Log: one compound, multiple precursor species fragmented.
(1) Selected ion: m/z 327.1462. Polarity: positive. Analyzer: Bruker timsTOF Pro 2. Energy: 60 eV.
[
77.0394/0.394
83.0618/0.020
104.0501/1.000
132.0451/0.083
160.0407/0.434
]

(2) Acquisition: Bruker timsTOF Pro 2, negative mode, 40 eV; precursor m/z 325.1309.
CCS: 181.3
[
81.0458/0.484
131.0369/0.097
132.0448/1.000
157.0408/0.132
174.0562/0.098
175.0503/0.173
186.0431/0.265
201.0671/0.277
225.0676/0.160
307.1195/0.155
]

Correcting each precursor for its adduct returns 326.1389 from 327.1462 as [M+H]+, 326.1382 from 325.1309 as [M-H]-.
1. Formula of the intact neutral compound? C17H18N4O3
2. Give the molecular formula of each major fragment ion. from the [M+H]+ precursor, 160.0407 C9H6NO2+; 132.0451 C8H6NO+; 104.0501 C7H6N+; 77.0394 C6H5+
3. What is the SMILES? Cc1cnn(C2C(O)CC2NC(=O)c2ccc3nc(C)oc3c2)c1
4. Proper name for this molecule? N-[(1S,2R,3R)-3-hydroxy-2-(4-methyl-1H-pyrazol-1-yl)cyclobutyl]-2-methyl-1,3-benzoxazole-6-carboxamide
